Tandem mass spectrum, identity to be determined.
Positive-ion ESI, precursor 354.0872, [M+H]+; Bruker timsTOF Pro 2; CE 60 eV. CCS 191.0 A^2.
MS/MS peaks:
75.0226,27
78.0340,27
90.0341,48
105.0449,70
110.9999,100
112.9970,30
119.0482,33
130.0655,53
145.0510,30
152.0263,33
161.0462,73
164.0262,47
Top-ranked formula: C16H12ClN7O
What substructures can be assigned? amide; benzene ring; aryl chloride
Propose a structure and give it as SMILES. c12cc(NC(=O)c3nnn(-c4ccccc4Cl)c3C)ccc1[nH]nn2
Substance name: N-(1H-1,2,3-benzotriazol-5-yl)-1-(2-chlorophenyl)-5-methyl-1H-1,2,3-triazole-4-carboxamide
